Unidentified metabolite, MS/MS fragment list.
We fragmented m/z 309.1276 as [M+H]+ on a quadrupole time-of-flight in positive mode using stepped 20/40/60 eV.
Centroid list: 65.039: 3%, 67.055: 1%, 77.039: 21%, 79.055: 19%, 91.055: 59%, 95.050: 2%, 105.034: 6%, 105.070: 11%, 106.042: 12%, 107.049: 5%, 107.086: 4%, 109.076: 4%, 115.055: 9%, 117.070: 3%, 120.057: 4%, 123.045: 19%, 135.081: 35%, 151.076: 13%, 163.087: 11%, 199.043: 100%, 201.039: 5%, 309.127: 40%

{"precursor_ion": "C15H21N2O3S+", "formula": "C15H20N2O3S", "rdbe": "7", "groups": "benzene ring; imidazole", "smiles": "CCOc1ccc(S(=O)(=O)n2cc(C)nc2CC)cc1C", "name": "1-(4-ethoxy-3-methylbenzenesulfonyl)-2-ethyl-4-methyl-1H-imidazole"}
